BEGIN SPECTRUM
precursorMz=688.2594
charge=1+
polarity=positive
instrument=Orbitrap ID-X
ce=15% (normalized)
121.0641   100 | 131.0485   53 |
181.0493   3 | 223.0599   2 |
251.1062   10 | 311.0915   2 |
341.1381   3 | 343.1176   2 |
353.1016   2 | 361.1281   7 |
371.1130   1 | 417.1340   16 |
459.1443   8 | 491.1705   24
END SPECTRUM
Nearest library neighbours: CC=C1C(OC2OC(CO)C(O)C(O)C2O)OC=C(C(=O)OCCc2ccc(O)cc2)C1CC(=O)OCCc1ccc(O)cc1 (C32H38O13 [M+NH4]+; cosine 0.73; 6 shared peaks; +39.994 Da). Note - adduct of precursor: [M+NH4]+. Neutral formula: C34H38O14. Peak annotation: 491.1705 C28H27O8+, 459.1443 C27H23O7+, 417.1340 C25H21O6+, 361.1281 C19H21O7+, 251.1062 C17H15O2+, 181.0493 C9H9O4+, 131.0485 C9H7O+, 121.0641 C8H9O+. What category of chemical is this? Prenol lipids / Terpene glycosides. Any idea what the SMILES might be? COC(=O)C1=COC(OC2OC(CO)C(O)C(O)C2O)C(=CCOC(=O)C=Cc2ccccc2)C1CC(=O)OCCc1ccc(O)cc1.
